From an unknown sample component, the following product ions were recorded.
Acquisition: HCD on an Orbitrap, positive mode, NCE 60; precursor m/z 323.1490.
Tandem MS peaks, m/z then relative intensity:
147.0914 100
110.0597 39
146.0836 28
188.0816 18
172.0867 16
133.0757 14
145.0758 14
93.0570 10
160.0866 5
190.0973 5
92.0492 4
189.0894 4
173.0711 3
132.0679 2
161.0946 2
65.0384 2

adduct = [M+H]+
formula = C18H18N4O2
smiles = COc1ccccc1C=NNC(=O)c1c(C)nc2ccc(C)cn12
